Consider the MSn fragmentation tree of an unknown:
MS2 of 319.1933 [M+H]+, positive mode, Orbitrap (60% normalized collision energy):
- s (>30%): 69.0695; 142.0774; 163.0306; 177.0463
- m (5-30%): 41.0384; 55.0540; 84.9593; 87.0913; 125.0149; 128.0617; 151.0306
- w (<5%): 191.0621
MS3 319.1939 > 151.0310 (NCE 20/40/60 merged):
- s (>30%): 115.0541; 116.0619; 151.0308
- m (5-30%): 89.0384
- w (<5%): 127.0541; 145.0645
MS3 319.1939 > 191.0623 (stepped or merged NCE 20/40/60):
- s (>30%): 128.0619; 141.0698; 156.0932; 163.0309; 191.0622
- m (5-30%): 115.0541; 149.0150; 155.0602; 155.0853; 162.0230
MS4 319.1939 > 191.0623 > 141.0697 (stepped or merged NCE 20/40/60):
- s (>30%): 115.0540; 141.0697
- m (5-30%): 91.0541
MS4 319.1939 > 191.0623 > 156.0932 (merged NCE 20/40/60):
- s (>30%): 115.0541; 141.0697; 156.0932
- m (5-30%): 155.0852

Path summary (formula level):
C19H28ClN2+ -(C10H20N2)-> C9H8Cl+
C19H28ClN2+ -(C7H16N2)-> C12H12Cl+ -(CH3Cl)-> C11H9+
C19H28ClN2+ -(C7H16N2)-> C12H12Cl+ -(Cl)-> C12H12+
1. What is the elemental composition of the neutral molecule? C19H27ClN2
2. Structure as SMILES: c1cc(C2=C(CN3CCNCC3)CCC(C)(C)C2)ccc1Cl
